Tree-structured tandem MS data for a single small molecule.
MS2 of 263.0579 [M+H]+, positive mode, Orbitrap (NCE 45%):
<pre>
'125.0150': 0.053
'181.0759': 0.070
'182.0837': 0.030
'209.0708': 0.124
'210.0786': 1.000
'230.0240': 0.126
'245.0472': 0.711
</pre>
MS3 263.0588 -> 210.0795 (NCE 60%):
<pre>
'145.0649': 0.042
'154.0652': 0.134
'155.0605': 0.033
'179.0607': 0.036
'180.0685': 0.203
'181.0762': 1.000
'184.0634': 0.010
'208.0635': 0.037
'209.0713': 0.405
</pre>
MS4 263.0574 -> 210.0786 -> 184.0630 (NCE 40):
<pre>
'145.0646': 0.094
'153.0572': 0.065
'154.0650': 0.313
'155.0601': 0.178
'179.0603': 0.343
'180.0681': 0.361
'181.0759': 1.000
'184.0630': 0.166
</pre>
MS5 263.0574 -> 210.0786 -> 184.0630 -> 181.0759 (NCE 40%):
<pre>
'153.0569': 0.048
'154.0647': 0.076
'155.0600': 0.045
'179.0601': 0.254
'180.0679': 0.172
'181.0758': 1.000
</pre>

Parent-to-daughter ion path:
C13H12ClN2O2+ -(ClH2O)-> C13H10N2O+ -(C2H2)-> C11H8N2O+
formula: C13H11ClN2O2
class: Organoheterocyclic compounds > Pyridines and derivatives > Pyridinecarboxylic acids and derivatives
smiles: Cc1c(Cl)cccc1Nc1ncccc1C(=O)O
name: Clonixin
